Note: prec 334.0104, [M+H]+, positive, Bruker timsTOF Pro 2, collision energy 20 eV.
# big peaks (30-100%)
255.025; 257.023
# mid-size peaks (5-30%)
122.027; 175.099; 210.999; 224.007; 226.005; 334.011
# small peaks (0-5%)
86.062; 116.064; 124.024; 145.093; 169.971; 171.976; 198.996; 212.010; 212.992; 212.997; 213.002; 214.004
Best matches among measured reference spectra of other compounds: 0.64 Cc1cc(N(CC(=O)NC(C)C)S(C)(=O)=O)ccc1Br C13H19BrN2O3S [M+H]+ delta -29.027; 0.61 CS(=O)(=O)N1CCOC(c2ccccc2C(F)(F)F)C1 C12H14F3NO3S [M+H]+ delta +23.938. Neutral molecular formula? C12H16BrNO3S. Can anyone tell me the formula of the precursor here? C12H17BrNO3S+. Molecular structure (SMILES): C1COC(c2ccc(Br)cc2)C(C)N1S(C)(=O)=O.
